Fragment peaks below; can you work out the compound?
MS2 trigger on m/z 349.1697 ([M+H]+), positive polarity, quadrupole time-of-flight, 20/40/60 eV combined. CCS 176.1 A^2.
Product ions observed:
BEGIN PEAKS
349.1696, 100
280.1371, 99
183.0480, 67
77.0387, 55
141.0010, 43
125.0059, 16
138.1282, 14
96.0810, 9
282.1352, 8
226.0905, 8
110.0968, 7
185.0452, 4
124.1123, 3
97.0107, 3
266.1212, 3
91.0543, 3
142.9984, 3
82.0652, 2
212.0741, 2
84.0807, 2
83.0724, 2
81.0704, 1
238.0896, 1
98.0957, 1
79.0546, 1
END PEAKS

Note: [M+H]+ assumed; M = 349.1697 - 1.0073 = 348.1624 Da.
Considering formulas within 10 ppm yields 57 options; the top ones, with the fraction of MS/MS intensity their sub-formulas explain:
C17H24N4O2S +1.2 ppm, 96%
C14H25FN4O3S -2.1 ppm, 95%
C15H29N2O3PS -3.5 ppm, 95%
Equal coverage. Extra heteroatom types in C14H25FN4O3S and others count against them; C17H24N4O2S stands (+1.2 ppm, RDBE 8).
Going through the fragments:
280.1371 C15H22NO2S+, loss of C2H3N3
183.0480 C9H11O2S+, loss of C8H14N4
141.0010 C6H5O2S+, loss of C11H20N4
125.0059 C6H5OS+, loss of C11H20N4O
77.0387 C6H5+, loss of C11H20N4O2S; phenyl
Rough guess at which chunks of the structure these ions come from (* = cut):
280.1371 *CC1CCCCN1CCCS(=O)(=O)c1ccccc1
183.0480 *CCCS(=O)(=O)c1ccccc1
141.0010 *S(=O)(=O)c1ccccc1
77.0387 *c1ccccc1
All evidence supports C17H24N4O2S with the connectivity O=S(=O)(CCCN1CCCCC1Cn1cncn1)c1ccccc1.
